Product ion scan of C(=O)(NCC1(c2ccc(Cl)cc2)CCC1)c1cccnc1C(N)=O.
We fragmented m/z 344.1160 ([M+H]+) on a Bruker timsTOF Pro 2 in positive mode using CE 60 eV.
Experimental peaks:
major [30-100%] | 125.0157
moderate [5-30%] | 89.0391 93.0451 121.0398 149.0349
minor [0-5%] | 99.0002 103.0297 129.0700 131.0245
